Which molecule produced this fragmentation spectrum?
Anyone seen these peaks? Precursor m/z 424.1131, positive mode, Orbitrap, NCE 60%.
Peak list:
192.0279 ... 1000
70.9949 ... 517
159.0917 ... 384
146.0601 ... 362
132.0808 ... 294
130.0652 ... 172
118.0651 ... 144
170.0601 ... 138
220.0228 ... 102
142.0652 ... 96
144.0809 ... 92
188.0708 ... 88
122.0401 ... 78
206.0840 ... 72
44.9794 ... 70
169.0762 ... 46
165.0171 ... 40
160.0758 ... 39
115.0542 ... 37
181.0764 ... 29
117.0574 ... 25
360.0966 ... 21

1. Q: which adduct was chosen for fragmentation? [M+H]+
2. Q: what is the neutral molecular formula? C22H18FN3O3S
3. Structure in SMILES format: O=C(Cc1csc(-c2ccc(F)cc2)n1)NC(Cc1c[nH]c2ccccc12)C(=O)O
